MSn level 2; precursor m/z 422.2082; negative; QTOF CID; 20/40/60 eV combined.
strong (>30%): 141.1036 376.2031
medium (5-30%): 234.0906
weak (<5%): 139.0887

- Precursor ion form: [M+HCOO]-
- What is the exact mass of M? 377.2103
- Formula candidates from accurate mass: C23H27N3O2 (-0.9 ppm), C15H28FN5O5 (+6.8 ppm), C20H31N3O2S (-9.8 ppm); 43 CHNOPSFCl formulas within 10 ppm
- Neutral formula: C23H27N3O2
- Annotate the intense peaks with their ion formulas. 376.2031 C23H26N3O2-; 141.1036 C7H13N2O-; 139.0887 C7H11N2O-
- Characteristic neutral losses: CH2O2 (formic acid from the adduct) to 376.2031
- how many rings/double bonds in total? 12
- Annotation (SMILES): CC(=O)NC1CCCN(C(=O)CN2CCc3c(-c4ccccc4)cccc32)C1
